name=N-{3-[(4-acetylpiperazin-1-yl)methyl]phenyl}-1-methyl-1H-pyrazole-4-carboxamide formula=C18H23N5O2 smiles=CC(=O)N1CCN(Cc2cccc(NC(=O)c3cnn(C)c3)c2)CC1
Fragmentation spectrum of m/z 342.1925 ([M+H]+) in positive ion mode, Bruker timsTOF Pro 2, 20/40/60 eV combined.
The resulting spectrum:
77.039 ... 5 [C6H5+]
104.050 ... 7 [C7H6N+]
106.066 ... 4 [C7H8N+]
109.040 ... 40 [C5H5N2O+]
132.045 ... 100 [C8H6NO+]
214.098 ... 41 [C12H12N3O+]
300.183 ... 9 [C16H22N5O+]
342.193 ... 37 [C18H24N5O2+]
Collision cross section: 191.6
